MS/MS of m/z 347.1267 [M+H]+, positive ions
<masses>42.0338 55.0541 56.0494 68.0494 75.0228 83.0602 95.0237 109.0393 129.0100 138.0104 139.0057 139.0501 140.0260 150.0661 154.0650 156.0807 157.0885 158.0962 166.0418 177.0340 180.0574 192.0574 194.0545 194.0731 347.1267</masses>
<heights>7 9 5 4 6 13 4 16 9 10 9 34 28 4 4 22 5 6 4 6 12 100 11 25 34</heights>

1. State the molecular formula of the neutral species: C17H19ClN4O2
2. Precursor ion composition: C17H20ClN4O2+
3. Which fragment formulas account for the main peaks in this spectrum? 194.0731 C11H13ClN+, 192.0574 C11H11ClN+, 156.0807 C11H10N+, 140.0260 C7H7ClN+, 139.0501 C6H7N2O2+
4. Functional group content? amide; methoxy; aniline nitrogen; benzene ring; pyrrolidine; pyrimidine; aryl chloride
5. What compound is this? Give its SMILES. c1(C(=O)NCC2CCN(c3ccc(Cl)cc3)C2)ccnc(OC)n1
6. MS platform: Orbitrap ID-X, MSn scans merged into one pseudo-MS2
7. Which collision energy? NCE 20/30/40/60 merged
